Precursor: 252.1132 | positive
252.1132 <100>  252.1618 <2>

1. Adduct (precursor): [M+H]+
2. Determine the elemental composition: C15H13N3O
3. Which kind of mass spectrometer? Orbitrap ID-X
4. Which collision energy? NCE 20%
